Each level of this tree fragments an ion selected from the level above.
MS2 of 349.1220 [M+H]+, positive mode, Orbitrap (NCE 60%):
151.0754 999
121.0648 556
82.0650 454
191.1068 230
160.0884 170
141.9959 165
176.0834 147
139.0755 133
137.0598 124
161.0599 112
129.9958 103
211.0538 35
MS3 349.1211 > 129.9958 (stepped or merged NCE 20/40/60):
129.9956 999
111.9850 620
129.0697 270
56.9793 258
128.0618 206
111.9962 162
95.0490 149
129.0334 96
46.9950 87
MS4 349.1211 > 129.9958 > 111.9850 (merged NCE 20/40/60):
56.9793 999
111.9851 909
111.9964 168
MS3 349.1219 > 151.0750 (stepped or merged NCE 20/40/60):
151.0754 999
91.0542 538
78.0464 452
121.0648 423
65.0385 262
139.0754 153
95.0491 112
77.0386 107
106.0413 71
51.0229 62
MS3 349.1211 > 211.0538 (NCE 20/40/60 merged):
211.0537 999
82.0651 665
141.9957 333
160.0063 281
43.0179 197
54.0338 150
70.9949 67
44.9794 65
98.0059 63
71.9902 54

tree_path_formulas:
C17H21N2O4S+ -(C13H17NO2)-> C4H4NO2S+ -(H2O)-> C4H2NOS+
C17H21N2O4S+ -(C8H10N2O2S)-> C9H11O2+
C17H21N2O4S+ -(C8H10O2)-> C9H11N2O2S+
What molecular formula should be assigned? C17H20N2O4S. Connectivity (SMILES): COc1ccc(C2CCCN2Cc2nc(C(=O)O)cs2)c(OC)c1.
